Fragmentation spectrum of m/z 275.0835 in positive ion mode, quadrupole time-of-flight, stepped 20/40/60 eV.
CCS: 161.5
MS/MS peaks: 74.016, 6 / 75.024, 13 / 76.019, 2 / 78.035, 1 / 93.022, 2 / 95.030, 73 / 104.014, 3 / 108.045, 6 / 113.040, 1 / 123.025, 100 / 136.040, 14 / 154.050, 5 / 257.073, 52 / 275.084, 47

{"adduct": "[M+H]+", "precursor_ion": "C14H12FN2O3+", "neutral_losses": "H2O (water) to 257.073", "formula": "C14H11FN2O3", "rdbe": "10", "smiles": "c1(F)ccc(C(=O)Nc2cc(C(=O)OC)ccn2)cc1", "name": "methyl 2-(4-fluorobenzamido)pyridine-4-carboxylate"}
